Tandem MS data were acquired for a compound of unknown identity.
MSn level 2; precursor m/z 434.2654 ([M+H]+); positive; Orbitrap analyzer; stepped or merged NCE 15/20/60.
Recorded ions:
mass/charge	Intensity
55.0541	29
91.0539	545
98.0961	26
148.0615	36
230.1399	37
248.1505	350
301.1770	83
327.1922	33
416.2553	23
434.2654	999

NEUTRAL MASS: 433.2590
PRECURSOR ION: C24H32N7O+
FRAGMENTS: 301.1770 C15H21N6O+; 230.1399 C12H16N5+; 91.0539 C7H7+
DIAGNOSTIC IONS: 91.0539 = benzyl/tropylium
FORMULA: C24H31N7O
RDBE: 13
GROUPS: amide, tertiary amine, aniline nitrogen, benzene ring, piperidine, piperazine, pyrazole
SMILES: CC1CCN(c2nc(C(=O)N3CCN(Cc4ccccc4)CC3)nc3c2cnn3C)CC1
